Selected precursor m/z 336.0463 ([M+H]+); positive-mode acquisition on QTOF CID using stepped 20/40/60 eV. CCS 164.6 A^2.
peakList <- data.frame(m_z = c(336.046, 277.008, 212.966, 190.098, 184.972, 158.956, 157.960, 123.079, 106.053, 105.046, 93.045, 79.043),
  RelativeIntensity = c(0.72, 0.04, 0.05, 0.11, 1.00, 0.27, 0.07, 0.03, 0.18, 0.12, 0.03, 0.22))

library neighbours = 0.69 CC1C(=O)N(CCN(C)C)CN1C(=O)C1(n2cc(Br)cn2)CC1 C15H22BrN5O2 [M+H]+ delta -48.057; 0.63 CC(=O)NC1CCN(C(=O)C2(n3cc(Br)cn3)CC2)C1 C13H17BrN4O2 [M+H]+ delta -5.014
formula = C13H14BrN5O
fragments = 212.966 C7H6BrN2O+; 190.098 C10H12N3O+; 184.972 C6H6BrN2+; 158.956 C4H4BrN2+; 106.053 C6H6N2+; 105.046 C6H5N2+; 79.043 C5H5N+
smiles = CN(Cc1cnccn1)C(=O)C1(n2cc(Br)cn2)CC1
name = 1-(4-bromo-1H-pyrazol-1-yl)-N-methyl-N-[(pyrazin-2-yl)methyl]cyclopropane-1-carboxamide
